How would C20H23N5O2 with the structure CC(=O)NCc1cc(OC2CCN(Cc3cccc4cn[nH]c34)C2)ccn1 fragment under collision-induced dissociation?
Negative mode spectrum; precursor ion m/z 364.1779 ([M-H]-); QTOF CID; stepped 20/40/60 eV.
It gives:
over 30%: 123.0562 [C6H7N2O-], 165.0670 [C8H9N2O2-] | 5 to 30%: 94.0304 [C5H4NO-], 364.1794 [C20H22N5O2-] | up to 5%: 107.0381
Collision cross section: 184.9
